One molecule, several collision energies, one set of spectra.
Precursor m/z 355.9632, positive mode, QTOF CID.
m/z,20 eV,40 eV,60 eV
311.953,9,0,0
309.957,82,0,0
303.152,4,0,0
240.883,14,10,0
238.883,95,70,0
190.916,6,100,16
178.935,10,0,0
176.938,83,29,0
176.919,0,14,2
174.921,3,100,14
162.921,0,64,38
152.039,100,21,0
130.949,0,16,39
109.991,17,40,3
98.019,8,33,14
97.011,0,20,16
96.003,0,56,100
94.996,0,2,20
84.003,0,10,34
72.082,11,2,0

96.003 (C5H4S+) becomes the base peak at high energy, while 152.039 (C4H10NO3S+) holds that role at low energy.
Adduct: [M+H]+. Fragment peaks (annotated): 309.957 C9H13BrNO2S2+, 238.883 C5H4BrO2S2+, 176.938 C5H6BrS+, 174.921 C5H4BrS+, 162.921 C4H4BrS+, 152.039 C4H10NO3S+, 109.991 CH4NO3S+, 98.019 C5H6S+. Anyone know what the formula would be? C10H14BrNO4S2. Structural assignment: CCCN(CC(=O)O)S(=O)(=O)c1sc(C)cc1Br.
